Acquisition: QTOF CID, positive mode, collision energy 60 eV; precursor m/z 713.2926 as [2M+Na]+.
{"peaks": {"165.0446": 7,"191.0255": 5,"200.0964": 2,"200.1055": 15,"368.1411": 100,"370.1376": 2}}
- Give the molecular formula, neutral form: C18H23N3O2S
- Enter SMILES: c1(C2OCCC2CNC(=O)NC(C)c2ncc(C)s2)ccccc1
